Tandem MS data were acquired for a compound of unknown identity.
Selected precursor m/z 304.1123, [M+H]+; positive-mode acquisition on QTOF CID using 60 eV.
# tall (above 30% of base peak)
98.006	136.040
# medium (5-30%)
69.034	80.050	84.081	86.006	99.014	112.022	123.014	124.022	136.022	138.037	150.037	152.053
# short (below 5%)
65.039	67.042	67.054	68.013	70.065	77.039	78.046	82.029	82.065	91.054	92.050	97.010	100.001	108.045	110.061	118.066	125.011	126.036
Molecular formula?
C15H17N3O2S
Best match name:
1-(5-cyclopropyl-1,2-oxazole-3-carbonyl)-2-(1,3-thiazol-2-yl)piperidine
Report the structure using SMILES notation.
O=C(c1cc(C2CC2)on1)N1CCCCC1c1nccs1
